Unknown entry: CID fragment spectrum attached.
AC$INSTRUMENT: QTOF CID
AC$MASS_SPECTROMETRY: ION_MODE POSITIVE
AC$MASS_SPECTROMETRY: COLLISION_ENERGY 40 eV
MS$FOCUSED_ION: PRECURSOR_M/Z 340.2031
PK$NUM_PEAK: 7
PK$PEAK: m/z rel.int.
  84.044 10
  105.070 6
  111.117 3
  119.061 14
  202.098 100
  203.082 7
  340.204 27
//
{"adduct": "[M+H]+", "neutral_mass": "339.1947", "formula": "C20H25N3O2", "groups": "amide; benzene ring; pyrimidine", "name": "2,2-dimethyl-N-[4-(4-methyl-6-oxo-1,6-dihydropyrimidin-2-yl)phenyl]cyclohexane-1-carboxamide", "smiles": "Cc1cc(=O)[nH]c(-c2ccc(NC(=O)C3CCCCC3(C)C)cc2)n1"}
